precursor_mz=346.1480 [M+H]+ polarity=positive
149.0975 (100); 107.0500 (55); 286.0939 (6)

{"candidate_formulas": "C10H24ClN5O6 (-2.3 ppm), C19H23NO3S (+2.5 ppm), C16H19N5O4 (-8.6 ppm), C16H25ClFN3S (-10.0 ppm); 58 CHNOPSFCl formulas within 10 ppm", "formula": "C19H23NO3S", "groups": "amide; benzene ring", "smiles": "Cc1ccc(NC(=O)CS(=O)Cc2ccccc2OC(C)C)cc1", "instrument": "Bruker timsTOF Pro 2", "collision_energy": "20 eV", "ccs": "267.0"}
